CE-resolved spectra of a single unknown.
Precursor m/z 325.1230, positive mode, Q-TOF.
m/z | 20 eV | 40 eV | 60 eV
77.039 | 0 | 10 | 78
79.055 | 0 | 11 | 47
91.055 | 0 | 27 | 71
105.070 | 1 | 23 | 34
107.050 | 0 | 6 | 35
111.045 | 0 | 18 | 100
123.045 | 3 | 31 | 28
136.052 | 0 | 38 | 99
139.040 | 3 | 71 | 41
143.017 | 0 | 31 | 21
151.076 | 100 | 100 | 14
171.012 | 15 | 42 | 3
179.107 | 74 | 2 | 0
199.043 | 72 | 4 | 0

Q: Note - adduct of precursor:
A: [M+H]+
Q: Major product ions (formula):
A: 199.043 C9H11O3S+, 179.107 C11H15O2+, 151.076 C9H11O2+, 105.070 C8H9+, 77.039 C6H5+
Q: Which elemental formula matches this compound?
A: C15H20N2O4S
Q: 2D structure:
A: CCOc1cc(S(=O)(=O)n2ccc(C)n2)c(OCC)cc1C
Q: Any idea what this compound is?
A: 1-(2,5-diethoxy-4-methylbenzenesulfonyl)-3-methyl-1H-pyrazole
